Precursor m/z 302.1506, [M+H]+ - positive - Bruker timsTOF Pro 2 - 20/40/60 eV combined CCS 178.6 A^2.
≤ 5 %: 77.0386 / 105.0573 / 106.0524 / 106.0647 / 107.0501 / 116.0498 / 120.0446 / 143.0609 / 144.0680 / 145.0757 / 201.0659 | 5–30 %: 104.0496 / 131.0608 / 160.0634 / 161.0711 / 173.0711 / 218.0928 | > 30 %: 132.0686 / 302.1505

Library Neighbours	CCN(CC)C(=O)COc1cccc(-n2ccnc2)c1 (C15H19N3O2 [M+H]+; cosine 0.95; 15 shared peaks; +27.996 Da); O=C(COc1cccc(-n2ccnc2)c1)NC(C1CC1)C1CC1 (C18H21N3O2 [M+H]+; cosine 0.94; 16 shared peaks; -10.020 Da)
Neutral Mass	301.1426
Formula	C16H19N3O3
Fragments	161.0711 C9H9N2O+, 160.0634 C9H8N2O+, 132.0686 C8H8N2+
Smiles	O=C(COc1cccc(-n2ccnc2)c1)NC1CCOCC1
